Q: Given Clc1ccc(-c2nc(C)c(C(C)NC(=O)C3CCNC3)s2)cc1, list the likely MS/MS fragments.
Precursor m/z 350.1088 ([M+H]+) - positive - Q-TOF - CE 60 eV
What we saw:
# mz, INTENSITY, annotation
65.039, 0.04, C5H5+
70.065, 0.03, C4H8N+
84.003, 0.15, 
97.011, 0.34, 
98.061, 0.17, C5H8NO+
99.027, 0.72, 
138.012, 0.37, 
210.014, 0.03, C10H9ClNS+
236.031, 1.00, C12H11ClNS+
CCS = 196.2
